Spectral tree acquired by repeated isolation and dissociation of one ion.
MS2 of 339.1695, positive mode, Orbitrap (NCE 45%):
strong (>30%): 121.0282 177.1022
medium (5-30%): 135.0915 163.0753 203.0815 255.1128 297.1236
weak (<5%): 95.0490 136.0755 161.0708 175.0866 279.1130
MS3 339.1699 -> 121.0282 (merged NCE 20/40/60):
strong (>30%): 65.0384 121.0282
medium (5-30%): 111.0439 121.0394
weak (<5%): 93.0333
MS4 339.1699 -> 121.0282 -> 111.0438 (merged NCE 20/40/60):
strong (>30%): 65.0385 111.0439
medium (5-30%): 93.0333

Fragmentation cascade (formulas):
C20H23N2O3+ -(C13H18N2O)-> C7H5O2+
Adduct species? [M+H]+
Based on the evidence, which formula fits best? C20H22N2O3
Molecular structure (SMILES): CC(=O)N1CCc2ccc(NC(=O)c3ccc(OC(C)C)cc3)cc21
